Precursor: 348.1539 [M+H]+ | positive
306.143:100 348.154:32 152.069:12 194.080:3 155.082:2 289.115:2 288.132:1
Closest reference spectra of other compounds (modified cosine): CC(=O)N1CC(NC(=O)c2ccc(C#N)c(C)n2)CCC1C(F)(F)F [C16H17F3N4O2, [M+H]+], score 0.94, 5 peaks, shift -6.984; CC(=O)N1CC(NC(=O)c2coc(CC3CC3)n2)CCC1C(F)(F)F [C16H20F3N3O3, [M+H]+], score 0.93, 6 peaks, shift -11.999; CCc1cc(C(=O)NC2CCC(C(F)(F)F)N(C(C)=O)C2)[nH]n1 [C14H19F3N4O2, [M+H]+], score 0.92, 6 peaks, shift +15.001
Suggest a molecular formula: C15H20F3N3O3
Neutral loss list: C2H2O (ketene) to 306.143
Top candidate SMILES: CCCc1nc(C(=O)NC2CCC(C(F)(F)F)N(C(C)=O)C2)co1
Which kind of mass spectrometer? Bruker timsTOF Pro 2
CE: 20 eV
CCS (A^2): 172.2
